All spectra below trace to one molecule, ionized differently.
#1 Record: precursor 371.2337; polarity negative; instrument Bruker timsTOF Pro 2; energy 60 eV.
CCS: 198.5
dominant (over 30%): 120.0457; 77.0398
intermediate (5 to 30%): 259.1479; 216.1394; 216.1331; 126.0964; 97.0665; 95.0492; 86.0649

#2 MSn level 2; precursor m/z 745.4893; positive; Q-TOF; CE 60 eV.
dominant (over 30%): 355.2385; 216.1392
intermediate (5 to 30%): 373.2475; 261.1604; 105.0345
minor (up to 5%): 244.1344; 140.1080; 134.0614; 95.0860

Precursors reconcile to 372.2410 from 371.2337 as [M-H]-, 372.2410 from 745.4893 as [2M+H]+.
formula: C22H32N2O3
fragments: from the [M-H]- precursor, 216.1394 C14H18NO-; 120.0457 C7H6NO-; 97.0665 C6H9O-; 95.0492 C6H7O-; 77.0398 C6H5-
smiles: c1ccc(C(=O)N2CCC(CC)(C(=O)NCC3CCCCC3O)CC2)cc1
